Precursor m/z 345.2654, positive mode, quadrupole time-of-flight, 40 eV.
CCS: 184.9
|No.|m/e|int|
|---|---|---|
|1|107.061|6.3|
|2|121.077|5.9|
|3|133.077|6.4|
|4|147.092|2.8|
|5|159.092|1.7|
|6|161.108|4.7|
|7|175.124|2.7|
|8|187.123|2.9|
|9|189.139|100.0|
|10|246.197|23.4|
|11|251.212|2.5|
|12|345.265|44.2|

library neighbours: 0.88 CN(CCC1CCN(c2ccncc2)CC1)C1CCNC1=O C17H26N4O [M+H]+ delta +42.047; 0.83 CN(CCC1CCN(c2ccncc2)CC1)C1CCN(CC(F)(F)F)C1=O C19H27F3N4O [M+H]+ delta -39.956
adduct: [M+H]+
formula: C20H32N4O
fragments: 246.197 C15H24N3+, 189.139 C12H17N2+, 133.077 C8H9N2+, 121.077 C7H9N2+, 107.061 C6H7N2+
smiles: CC(C)N1CCC(N(C)CCC2CCN(c3ccncc3)CC2)C1=O
name: 3-[methyl({2-[1-(pyridin-4-yl)piperidin-4-yl]ethyl})amino]-1-(propan-2-yl)pyrrolidin-2-one
